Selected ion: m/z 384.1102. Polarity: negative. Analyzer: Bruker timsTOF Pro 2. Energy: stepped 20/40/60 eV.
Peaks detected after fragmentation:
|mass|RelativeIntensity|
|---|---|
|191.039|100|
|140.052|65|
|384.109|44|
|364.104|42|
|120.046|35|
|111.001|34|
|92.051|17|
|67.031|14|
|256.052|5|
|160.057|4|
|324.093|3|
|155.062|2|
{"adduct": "[M-H]-", "formula": "C18H19ClF3N3O", "smiles": "O=C(NCC(c1ccc(Cl)cc1)n1ccnc1)C1CCCC1C(F)(F)F"}
